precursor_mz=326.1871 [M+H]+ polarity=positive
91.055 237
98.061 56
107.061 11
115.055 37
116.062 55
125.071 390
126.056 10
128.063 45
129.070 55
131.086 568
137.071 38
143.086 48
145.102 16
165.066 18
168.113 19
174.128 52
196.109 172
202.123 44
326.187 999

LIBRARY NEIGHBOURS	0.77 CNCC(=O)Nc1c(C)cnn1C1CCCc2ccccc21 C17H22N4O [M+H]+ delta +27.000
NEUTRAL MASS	325.1790
CANDIDATE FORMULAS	C19H23N3O2 (+2.4 ppm), C9H21F2N9O2 (+3.7 ppm), C12H28FN5S2 (+8.6 ppm); 28 CHNOPSFCl formulas within 10 ppm
FORMULA	C19H23N3O2
RDBE	10
GROUPS	amide, benzene ring, pyrimidine
SMILES	O=c1c(C)c(C)ncn1CC(=O)N(C)C1CCCc2ccccc21
NAME	2-(4,5-dimethyl-6-oxo-1,6-dihydropyrimidin-1-yl)-N-methyl-N-(1,2,3,4-tetrahydronaphthalen-1-yl)acetamide
INSTRUMENT	Bruker timsTOF Pro 2
COLLISION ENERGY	20/40/60 eV combined
CCS	183.5
